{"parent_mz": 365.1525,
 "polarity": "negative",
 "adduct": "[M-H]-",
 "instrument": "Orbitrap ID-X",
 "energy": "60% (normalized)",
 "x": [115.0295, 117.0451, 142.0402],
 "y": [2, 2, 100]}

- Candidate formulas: C22H18N6 (+1.3 ppm), C14H22N8O2S (+3.1 ppm), C21H28ClFS (+3.7 ppm); 40 CHNOPSFCl formulas within 5 ppm
- Elemental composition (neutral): C22H18N6
- Ontology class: Benzonitriles
- Top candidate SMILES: Cc1cc(C=CC#N)cc(C)c1Nc1ccnc(Nc2ccc(C#N)cc2)n1
- Proper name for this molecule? Rilpivirine
